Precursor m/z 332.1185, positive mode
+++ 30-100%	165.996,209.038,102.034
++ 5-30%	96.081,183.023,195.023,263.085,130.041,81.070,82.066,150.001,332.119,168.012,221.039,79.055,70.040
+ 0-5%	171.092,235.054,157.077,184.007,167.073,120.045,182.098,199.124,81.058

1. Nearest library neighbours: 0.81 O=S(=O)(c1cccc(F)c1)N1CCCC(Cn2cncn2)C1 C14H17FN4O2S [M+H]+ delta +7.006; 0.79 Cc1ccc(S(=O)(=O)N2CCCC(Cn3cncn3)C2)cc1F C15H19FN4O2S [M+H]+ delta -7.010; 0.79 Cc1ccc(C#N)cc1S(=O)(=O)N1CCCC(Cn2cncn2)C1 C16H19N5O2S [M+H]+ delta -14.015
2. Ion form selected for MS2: [M+H]+
3. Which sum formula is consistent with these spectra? C15H17N5O2S
4. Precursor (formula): C15H18N5O2S+
5. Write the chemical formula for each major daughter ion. 209.038 C9H9N2O2S+, 165.996 C7H4NO2S+, 102.034 C7H4N+
6. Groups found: nitrile, sulfonamide, benzene ring, piperidine
7. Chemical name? 2-({3-[(1H-1,2,4-triazol-1-yl)methyl]piperidin-1-yl}sulfonyl)benzonitrile
8. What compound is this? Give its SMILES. N#Cc1ccccc1S(=O)(=O)N1CCCC(Cn2cncn2)C1
9. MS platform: Bruker timsTOF Pro 2
10. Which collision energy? 40 eV
11. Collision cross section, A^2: 167.1
